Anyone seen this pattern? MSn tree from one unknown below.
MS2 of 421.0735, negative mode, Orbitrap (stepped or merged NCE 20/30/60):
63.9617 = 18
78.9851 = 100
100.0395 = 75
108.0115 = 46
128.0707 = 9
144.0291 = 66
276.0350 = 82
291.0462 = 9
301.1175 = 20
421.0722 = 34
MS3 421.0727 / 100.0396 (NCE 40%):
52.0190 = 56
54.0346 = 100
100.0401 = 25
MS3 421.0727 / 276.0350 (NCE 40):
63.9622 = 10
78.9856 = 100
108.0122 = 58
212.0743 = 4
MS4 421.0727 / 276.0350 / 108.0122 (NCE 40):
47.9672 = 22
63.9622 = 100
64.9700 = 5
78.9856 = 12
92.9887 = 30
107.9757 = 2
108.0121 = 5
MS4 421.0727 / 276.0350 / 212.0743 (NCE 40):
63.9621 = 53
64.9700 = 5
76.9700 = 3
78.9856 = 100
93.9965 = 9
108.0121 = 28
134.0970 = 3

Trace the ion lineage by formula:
C15H21N2O8S2-, minus C11H15NO6S2 gives C4H6NO2-
C15H21N2O8S2-, minus C2H11NO4S gives C13H10NO4S-, minus C11H4O2 gives C2H6NO2S-
1. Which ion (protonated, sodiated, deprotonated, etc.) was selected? [M-H]-
2. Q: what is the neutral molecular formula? C15H22N2O8S2
3. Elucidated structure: O=C(O)CCC(NS(=O)(=O)c1ccc(C)c(N(C)S(C)(=O)=O)c1C)C(=O)O
